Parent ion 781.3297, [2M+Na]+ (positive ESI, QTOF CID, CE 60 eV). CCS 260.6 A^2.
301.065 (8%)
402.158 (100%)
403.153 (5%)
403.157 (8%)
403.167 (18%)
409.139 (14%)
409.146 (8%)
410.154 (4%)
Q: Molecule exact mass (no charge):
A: 379.1696
Q: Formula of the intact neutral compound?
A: C22H22FN3O2
